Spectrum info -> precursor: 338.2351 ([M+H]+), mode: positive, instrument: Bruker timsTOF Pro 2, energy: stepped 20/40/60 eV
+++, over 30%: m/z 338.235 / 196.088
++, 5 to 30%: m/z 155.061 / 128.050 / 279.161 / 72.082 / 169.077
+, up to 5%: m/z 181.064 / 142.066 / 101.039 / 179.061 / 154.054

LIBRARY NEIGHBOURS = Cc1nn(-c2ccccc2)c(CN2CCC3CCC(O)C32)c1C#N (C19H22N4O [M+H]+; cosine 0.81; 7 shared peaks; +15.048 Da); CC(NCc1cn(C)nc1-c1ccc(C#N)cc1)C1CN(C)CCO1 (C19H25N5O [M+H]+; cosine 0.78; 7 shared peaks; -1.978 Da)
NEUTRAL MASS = 337.2266
CANDIDATE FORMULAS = C20H27N5 (+3.5 ppm), C19H31NO4 (+7.5 ppm), C17H33F2NOS (+8.1 ppm); 16 CHNOPSFCl formulas within 10 ppm
FORMULA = C20H27N5
GROUPS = tertiary amine, nitrile, benzene ring, pyrrolidine, pyrazole
SMILES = C(C1CCN(Cc2c(C#N)c(C)nn2-c2ccccc2)C1)N(C)CC
